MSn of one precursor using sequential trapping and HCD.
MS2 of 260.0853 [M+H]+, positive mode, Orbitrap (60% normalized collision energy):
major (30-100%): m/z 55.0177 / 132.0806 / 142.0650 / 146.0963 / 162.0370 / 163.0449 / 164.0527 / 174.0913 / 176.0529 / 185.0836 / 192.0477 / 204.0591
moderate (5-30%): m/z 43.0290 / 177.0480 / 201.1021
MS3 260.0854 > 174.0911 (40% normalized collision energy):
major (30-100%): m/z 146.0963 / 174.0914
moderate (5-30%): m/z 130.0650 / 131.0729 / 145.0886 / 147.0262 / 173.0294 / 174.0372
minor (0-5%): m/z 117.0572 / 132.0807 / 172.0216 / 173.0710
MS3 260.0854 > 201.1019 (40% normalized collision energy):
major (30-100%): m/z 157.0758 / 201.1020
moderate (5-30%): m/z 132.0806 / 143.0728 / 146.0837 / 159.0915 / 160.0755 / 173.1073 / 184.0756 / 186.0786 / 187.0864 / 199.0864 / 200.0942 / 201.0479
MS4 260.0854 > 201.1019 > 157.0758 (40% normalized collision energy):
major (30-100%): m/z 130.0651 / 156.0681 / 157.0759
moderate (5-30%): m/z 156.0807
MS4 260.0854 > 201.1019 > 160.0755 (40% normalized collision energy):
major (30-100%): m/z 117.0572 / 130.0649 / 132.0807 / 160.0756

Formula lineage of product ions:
C13H14N3OS+ -(CHNS)-> C12H13N2O+ -(C2H4O)-> C10H9N2+
C13H14N3OS+ -(CHNS)-> C12H13N2O+ -(C2H3N)-> C10H10NO+
1. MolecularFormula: C13H13N3OS
2. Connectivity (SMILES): CN1C(=O)CCc2cc(-c3csc(N)n3)ccc21
